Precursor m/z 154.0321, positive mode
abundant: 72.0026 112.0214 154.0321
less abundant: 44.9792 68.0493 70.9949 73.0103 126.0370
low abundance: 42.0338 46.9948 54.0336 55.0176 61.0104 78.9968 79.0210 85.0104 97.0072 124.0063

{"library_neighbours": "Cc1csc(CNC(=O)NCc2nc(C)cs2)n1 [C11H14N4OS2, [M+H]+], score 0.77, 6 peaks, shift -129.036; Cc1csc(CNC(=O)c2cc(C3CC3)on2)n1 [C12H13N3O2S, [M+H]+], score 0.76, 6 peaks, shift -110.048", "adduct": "[M+H-H2O]+", "neutral_mass": "171.0354", "formula": "C7H9NO2S", "groups": "carboxylic acid, thiazole", "smiles": "Cc1csc(CCC(=O)O)n1", "instrument": "Orbitrap ID-X, MSn scans merged into one pseudo-MS2", "collision_energy": "merged NCE 20/40/45/60"}
